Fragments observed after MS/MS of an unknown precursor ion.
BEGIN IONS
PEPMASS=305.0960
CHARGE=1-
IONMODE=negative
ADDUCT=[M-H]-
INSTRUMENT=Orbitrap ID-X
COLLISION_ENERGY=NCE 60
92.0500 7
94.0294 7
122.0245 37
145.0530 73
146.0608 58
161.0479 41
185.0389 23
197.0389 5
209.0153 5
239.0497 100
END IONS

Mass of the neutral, [M-H]- basis: 305.0960 + 1.0073 = 306.1033 Da
Got 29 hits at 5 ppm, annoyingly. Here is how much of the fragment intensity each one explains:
C9H19N6O2PS +1.6 ppm, 70%
C15H18N2O3S -1.8 ppm, 99%
C13H12F2N6O -2.6 ppm, 77%
C8H15FN8O2S +3.3 ppm, 70%
Going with C15H18N2O3S here - most fragments fit it, -1.8 ppm off, RDBE 8.
Candidate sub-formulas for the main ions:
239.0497 C10H11N2O3S-, loss of C5H6
209.0153 C9H7NO3S-, loss of C6H10N
197.0389 C8H9N2O2S-, loss of C7H8O
185.0389 C7H9N2O2S-, loss of C8H8O
146.0608 C9H8NO-, loss of C6H9NO2S
145.0530 C9H7NO-, loss of C6H10NO2S
92.0500 C6H6N-, loss of C9H11NO3S
The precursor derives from N-[4-(methylsulfamoyl)phenyl]bicyclo[2.2.1]hept-5-ene-2-carboxamide (C15H18N2O3S), SMILES CNS(=O)(=O)c1ccc(NC(=O)C2CC3C=CC2C3)cc1.
